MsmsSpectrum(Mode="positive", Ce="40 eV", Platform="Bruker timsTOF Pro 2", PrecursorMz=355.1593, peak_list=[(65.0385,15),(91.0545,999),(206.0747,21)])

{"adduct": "[M+H]+", "candidate_formulas": "C19H22N4OS (+1.7 ppm), C14H17F3N8 (-2.3 ppm), C18H24ClFN2O2 (+2.8 ppm), C15H28ClFN2O2S (-6.7 ppm), C16H26N4OS2 (-7.8 ppm); 66 CHNOPSFCl formulas within 10 ppm", "formula": "C19H22N4OS", "smiles": "c1cccc(CSc2cncc(N3CCCC4(CNC(=O)C4)C3)n2)c1", "name": "7-[6-(benzylsulfanyl)pyrazin-2-yl]-2,7-diazaspiro[4.5]decan-3-one"}
